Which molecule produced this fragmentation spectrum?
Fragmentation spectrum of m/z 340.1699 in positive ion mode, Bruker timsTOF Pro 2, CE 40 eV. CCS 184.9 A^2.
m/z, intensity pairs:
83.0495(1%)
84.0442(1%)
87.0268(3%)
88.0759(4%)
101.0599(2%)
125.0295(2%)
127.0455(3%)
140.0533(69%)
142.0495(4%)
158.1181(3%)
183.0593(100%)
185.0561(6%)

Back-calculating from [M+H]+, 340.1699 - 1.0073 yields a neutral mass of 339.1626 Da.
Exam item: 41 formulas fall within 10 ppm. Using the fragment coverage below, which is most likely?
C16H25N3O3S +2.8 ppm, 95%
C15H27ClFNO4 +4.0 ppm, 56%
C10H26N7O2PS +5.9 ppm, 97%
C9H22FN9O2S +7.4 ppm, 95%
C11H23F2N7OS -7.8 ppm, 95%
Rather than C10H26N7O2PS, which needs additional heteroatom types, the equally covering C16H25N3O3S is selected (+2.8 ppm, RDBE 6).
Interpretation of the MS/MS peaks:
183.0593 C8H11N2OS+, loss of C8H15NO2
158.1181 C8H16NO2+, loss of C8H10N2OS
142.0495 C6H8NO3+, loss of C10H18N2S
140.0533 C7H10NS+, loss of C9H16N2O3
88.0759 C4H10NO+, loss of C12H16N2O2S
Substructures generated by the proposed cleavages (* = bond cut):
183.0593 *C(=O)NCCc1ncc(CC)s1
158.1181 *N1CC(C)OC2(CCOC2)C1
140.0533 *CCc1ncc(CC)s1
We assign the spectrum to N-[2-(5-ethyl-1,3-thiazol-2-yl)ethyl]-7-methyl-2,6-dioxa-9-azaspiro[4.5]decane-9-carboxamide, formula C16H25N3O3S, SMILES CCc1cnc(CCNC(=O)N2CC(C)OC3(CCOC3)C2)s1.
